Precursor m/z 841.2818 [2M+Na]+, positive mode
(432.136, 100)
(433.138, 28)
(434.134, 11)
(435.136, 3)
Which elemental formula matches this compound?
C22H23N3O3S
MS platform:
Bruker timsTOF Pro 2
Which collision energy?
40 eV
Collision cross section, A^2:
273.5
